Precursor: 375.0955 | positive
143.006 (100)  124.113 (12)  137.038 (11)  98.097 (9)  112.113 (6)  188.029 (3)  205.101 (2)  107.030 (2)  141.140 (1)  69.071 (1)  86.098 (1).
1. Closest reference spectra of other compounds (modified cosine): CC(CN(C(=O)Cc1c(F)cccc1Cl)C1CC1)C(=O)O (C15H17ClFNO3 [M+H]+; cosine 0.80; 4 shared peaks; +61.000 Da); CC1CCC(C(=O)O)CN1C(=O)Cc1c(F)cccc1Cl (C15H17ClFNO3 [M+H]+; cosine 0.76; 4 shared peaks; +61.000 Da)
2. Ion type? [M+H]+
3. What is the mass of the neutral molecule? 374.0867
4. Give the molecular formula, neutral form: C16H20ClFN2O3S
5. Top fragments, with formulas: 143.006 C7H5ClF+
6. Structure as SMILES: C1C(S(=O)(=O)NC2CCCC2)CN1C(=O)Cc1c(F)cccc1Cl
7. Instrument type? Bruker timsTOF Pro 2
8. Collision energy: 40 eV
9. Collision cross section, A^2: 185.2
